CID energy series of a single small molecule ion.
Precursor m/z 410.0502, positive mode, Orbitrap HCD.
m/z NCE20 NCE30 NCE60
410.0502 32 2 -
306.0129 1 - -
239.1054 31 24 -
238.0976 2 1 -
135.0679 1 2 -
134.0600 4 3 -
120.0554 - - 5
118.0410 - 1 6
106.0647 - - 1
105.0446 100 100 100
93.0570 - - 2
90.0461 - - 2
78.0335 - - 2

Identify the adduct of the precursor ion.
[M+H]+
Assign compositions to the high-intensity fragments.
105.0446 C6H5N2+
Q: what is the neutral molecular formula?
C20H16BrN3O2
Output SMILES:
O=C(NN=Cc1ccncc1)c1ccc(COc2ccccc2Br)cc1
